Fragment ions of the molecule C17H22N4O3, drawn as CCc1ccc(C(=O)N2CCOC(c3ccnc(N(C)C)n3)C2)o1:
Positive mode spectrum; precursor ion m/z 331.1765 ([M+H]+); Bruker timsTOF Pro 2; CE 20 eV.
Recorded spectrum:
123.044,10 "C7H7O2+" | 166.088,81 "C9H12NO2+" | 235.120,18 "C11H15N4O2+" | 260.140,3 "C14H18N3O2+" | 331.178,100 "C17H23N4O3+"
